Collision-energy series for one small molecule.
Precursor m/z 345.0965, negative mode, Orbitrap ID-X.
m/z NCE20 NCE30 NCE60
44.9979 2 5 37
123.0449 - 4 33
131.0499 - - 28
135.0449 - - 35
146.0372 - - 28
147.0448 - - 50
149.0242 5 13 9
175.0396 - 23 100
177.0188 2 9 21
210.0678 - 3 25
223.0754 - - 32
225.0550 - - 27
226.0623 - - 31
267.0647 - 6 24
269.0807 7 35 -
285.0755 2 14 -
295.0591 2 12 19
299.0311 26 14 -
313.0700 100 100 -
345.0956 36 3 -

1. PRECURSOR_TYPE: [M-H]-
2. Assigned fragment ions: 313.0700 C17H13O6-; 295.0591 C17H11O5-; 285.0755 C16H13O5-; 269.0807 C16H13O4-; 267.0647 C16H11O4-; 226.0623 C14H10O3-; 225.0550 C14H9O3-; 223.0754 C15H11O2-
3. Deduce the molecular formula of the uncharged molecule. C18H18O7
4. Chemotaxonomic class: Ethers
5. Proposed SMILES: COCc1c(O)cc(C)cc1Oc1c(C)c2c(c(O)c1O)C(=O)OC2
6. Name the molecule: 6,7-dihydroxy-5-[3-hydroxy-2-(methoxymethyl)-5-methylphenoxy]-4-methyl-3H-2-benzofuran-1-one
